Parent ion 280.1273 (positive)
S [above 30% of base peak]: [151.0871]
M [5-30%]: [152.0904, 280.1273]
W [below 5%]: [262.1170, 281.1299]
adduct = [M+H]+
candidate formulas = C11H16F3N3O2 (+2.0 ppm), C9H13N9O2 (+2.9 ppm), C11H19F2N3OS (-6.0 ppm); 15 CHNOPSFCl formulas within 10 ppm
formula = C11H16F3N3O2
fragments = 262.1170 C11H15F3N3O+, 151.0871 C8H11N2O+
name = 3-(2-methylpropyl)-N-(3,3,3-trifluoro-2-hydroxypropyl)-1H-pyrazole-5-carboxamide
smiles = CC(C)Cc1cc(C(=O)NCC(O)C(F)(F)F)[nH]n1
instrument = Bruker timsTOF Pro 2
collision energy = 20 eV
ccs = 161.6
